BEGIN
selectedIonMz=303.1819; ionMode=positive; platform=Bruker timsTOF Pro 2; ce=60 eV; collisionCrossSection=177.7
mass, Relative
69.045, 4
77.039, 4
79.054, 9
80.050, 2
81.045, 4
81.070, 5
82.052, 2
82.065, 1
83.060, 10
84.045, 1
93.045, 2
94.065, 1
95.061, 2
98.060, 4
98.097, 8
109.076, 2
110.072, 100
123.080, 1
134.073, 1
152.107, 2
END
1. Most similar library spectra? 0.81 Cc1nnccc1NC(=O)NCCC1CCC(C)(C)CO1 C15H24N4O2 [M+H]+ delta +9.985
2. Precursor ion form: [M+H]+
3. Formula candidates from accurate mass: C16H22N4O2 (+1.2 ppm), C11H25F3N4S (-1.9 ppm), C13H26ClF3N2 (+3.2 ppm), C9H19FN10O (+6.3 ppm), C10H24F2N4O4 (-6.4 ppm); 15 CHNOPSFCl formulas within 10 ppm
4. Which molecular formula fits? C16H22N4O2
5. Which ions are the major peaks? 110.072 C5H8N3+, 83.060 C4H7N2+, 79.054 C6H7+
6. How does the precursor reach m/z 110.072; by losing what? C11H15NO2
7. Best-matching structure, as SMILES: Cn1cc(N2CC(C(=O)N3CC(C4CC4)C3)CCC2=O)cn1
8. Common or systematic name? 5-(3-cyclopropylazetidine-1-carbonyl)-1-(1-methyl-1H-pyrazol-4-yl)piperidin-2-one
